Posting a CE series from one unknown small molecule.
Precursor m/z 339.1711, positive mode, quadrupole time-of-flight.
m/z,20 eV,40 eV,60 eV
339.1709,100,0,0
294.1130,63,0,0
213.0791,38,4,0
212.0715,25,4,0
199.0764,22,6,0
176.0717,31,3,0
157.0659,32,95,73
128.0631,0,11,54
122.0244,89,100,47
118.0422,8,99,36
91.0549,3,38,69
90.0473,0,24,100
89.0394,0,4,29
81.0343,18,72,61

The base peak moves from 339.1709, C20H23N2O3+, at the lowest energy to 90.0473, C7H6+, at the highest.
So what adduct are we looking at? [M+H]+. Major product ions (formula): 294.1130 C18H16NO3+; 213.0791 C13H11NO2+; 212.0715 C13H10NO2+; 199.0764 C13H11O2+; 176.0717 C10H10NO2+; 122.0244 C6H4NO2+; 118.0422 C8H6O+; 91.0549 C7H7+. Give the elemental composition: C20H22N2O3. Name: 4-[(dimethylamino)methyl]-N,N-bis[(furan-2-yl)methyl]benzamide. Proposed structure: c1ccc(CN(Cc2ccco2)C(=O)c2ccc(CN(C)C)cc2)o1.
